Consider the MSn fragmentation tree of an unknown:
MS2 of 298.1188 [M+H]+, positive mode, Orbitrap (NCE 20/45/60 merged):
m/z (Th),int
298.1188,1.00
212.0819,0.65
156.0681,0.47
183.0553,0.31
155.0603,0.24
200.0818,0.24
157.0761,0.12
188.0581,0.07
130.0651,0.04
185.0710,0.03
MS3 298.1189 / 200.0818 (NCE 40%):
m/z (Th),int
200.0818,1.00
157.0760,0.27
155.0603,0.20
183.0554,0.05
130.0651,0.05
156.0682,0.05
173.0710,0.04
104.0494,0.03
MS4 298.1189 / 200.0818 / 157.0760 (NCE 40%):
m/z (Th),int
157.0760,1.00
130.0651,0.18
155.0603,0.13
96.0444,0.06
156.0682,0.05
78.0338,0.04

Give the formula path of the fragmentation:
C16H16N3O3+, minus C5H6O2 gives C11H10N3O+, minus CHNO gives C10H9N2+
{"formula": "C16H15N3O3", "smiles": "O=C(NCC1(C(=O)O)CC1)c1ccc(-c2ccccn2)nc1"}
